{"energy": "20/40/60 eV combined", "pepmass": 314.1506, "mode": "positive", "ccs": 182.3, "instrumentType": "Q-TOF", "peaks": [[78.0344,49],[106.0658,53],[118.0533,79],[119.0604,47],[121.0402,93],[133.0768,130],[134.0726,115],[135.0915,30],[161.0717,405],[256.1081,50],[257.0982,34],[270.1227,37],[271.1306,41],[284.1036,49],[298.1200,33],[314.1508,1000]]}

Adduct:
[M+H]+
Exact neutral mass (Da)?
313.1426
Any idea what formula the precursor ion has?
C17H20N3O3+
Key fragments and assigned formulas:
161.0717 C9H9N2O+; 134.0726 C7H8N3+; 133.0768 C8H9N2+; 121.0402 C6H5N2O+; 118.0533 C7H6N2+
State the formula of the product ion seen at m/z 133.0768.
C8H9N2+
Anyone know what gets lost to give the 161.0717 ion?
C8H11NO2
Which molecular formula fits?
C17H19N3O3
Unsaturation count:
10
What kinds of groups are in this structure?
amide; methoxy; aniline nitrogen; benzene ring; pyridine
Annotated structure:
COc1cc(NC(=O)c2ccc(NC3CC3)nc2)cc(OC)c1
